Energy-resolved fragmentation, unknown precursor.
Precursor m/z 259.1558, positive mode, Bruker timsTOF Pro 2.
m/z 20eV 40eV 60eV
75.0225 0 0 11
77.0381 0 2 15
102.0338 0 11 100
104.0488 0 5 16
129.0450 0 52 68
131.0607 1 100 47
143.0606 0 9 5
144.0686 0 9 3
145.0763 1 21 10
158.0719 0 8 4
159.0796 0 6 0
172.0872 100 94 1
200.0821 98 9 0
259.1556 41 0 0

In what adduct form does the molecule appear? [M+H]+. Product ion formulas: 200.0821 C11H10N3O+; 172.0872 C10H10N3+; 131.0607 C8H7N2+; 129.0450 C8H5N2+; 77.0381 C6H5+. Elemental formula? C14H18N4O. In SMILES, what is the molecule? c1cccc2nc(N(C)CC(=O)NC(C)C)cnc12.
